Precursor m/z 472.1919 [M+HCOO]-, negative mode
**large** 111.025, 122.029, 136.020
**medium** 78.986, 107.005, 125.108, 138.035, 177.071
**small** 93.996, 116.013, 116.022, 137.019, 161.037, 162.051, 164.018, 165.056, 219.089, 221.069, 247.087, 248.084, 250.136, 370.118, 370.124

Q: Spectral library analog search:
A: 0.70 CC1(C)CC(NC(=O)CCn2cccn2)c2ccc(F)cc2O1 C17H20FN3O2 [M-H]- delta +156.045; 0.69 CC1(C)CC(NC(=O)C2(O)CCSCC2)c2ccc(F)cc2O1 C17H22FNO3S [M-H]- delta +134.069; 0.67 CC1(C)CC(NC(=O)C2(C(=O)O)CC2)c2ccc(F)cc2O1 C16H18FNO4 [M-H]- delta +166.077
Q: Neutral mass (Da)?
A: 427.1941
Q: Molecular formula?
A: C20H30FN3O4S
Q: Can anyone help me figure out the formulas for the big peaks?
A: 136.020 C7H3FNO-, 125.108 C7H13N2-, 122.029 C3H8NO2S-, 111.025 C6H4FO-, 93.996 CH4NO2S-, 78.986 CH3O2S-
Q: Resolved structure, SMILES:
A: CCN(C1CCN(C(=O)NC2CC(C)(C)Oc3cc(F)ccc32)CC1)S(C)(=O)=O
Q: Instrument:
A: Bruker timsTOF Pro 2
Q: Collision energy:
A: 60 eV
Q: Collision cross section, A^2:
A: 213.4
